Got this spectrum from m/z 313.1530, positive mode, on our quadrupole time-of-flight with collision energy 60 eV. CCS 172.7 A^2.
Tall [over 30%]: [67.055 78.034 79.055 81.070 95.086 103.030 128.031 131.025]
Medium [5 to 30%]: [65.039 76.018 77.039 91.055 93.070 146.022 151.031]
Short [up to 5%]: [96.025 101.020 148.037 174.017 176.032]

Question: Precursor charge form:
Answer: [M+H]+
Question: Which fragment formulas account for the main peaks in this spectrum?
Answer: 95.086 C7H11+, 81.070 C6H9+, 79.055 C6H7+
Question: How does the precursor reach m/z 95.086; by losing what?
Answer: C9H9F3N2O
Question: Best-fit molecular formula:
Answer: C16H19F3N2O
Question: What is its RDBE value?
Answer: 7
Question: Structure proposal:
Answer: O=C(NCCC1CC2CCC1C2)c1cccnc1C(F)(F)F
Question: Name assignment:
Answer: N-(2-{bicyclo[2.2.1]heptan-2-yl}ethyl)-2-(trifluoromethyl)pyridine-3-carboxamide
